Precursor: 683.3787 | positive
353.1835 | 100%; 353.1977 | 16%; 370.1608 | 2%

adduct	[2M+Na]+
formula	C19H26N2O3
fragments	353.1835 C19H26N2NaO3+
instrument	Bruker timsTOF Pro 2
collision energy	20 eV
ccs	269.9
